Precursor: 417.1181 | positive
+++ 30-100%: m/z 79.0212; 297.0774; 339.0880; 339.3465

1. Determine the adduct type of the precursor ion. [M+H-H2O]+
2. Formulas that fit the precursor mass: C21H22O10 (+0.2 ppm), C11H22F3N8O3PS (-2.6 ppm), C15H31O8PS2 (+3.7 ppm), C14H19FN6O9 (+3.8 ppm); 131 CHNOPSFCl formulas within 5 ppm
3. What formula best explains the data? C21H22O10
4. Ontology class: Flavonoid glycosides
5. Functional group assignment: ketone, phenol, alcohol, glycoside, benzene ring
6. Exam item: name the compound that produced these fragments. Isoengeletin
7. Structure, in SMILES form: CC1OC(OC2C(=O)c3c(O)cc(O)cc3OC2c2ccc(O)cc2)C(O)C(O)C1O
8. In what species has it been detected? Vitis vinifera, Smilax glabra, Smilax china, among others
9. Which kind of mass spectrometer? Orbitrap ID-X
10. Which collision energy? NCE 15
